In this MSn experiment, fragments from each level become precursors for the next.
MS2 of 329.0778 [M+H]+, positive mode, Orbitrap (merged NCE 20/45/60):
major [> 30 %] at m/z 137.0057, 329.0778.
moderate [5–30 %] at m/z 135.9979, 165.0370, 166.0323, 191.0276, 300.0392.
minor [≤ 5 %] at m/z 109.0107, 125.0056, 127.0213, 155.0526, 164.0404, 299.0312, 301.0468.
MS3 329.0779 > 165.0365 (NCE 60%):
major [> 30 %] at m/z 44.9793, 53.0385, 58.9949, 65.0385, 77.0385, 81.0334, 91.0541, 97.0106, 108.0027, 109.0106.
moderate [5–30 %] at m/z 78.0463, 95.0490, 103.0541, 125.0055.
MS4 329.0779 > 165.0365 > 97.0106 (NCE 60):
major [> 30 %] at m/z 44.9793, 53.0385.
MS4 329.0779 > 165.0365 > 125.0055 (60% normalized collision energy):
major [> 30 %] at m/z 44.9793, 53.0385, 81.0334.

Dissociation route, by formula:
C17H17N2OS2+ -(C8H8N2S)-> C9H9OS+ -(C3H4)-> C6H5OS+
Formula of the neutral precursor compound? C17H16N2OS2. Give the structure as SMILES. CCSc1cccc(C(=O)Nc2ccc3nc(C)sc3c2)c1.
